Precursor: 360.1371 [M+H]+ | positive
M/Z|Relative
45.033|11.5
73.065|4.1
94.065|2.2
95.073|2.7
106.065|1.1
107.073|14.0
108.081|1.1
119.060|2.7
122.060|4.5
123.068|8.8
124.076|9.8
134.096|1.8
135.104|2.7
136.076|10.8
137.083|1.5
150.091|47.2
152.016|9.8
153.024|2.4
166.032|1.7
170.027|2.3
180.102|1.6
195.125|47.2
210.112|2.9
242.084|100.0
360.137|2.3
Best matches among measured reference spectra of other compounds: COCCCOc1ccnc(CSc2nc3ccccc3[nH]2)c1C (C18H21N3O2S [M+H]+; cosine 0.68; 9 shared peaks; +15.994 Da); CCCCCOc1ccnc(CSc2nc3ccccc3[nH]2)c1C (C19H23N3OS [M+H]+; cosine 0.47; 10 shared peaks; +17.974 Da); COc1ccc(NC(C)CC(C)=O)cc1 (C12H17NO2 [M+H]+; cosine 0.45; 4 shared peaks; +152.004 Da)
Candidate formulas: C15H25ClF3NOS (+0.2 ppm), C18H21N3O3S (-1.5 ppm), C18H24ClF2NS (+3.4 ppm), C13H24F3N3OS2 (-4.1 ppm); 40 CHNOPSFCl formulas within 5 ppm
Anyone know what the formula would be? C18H21N3O3S
To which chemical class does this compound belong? Organoheterocyclic compounds > Benzimidazoles > Sulfinylbenzimidazoles
Any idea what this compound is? Rabeprazole
Report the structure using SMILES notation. COCCCOc1ccnc(C[S+]([O-])c2nc3ccccc3[nH]2)c1C
MS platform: Orbitrap ID-X
Energy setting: NCE 15/20/60 merged
